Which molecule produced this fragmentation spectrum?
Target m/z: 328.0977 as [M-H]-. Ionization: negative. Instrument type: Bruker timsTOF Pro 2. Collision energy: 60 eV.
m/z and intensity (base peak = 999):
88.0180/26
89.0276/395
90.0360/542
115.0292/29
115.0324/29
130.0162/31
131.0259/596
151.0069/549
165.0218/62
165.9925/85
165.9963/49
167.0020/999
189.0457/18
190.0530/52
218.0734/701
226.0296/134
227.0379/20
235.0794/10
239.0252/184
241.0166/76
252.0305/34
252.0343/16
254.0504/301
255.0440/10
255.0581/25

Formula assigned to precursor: C16H15ClN5O-. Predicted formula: C16H16ClN5O. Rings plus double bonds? 11. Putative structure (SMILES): n1nn(C)c2ccc(C(=O)Nc3cc(Cl)ccc3NCC)cc12. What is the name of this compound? N-[5-chloro-2-(ethylamino)phenyl]-1-methyl-1H-1,2,3-benzotriazole-5-carboxamide.
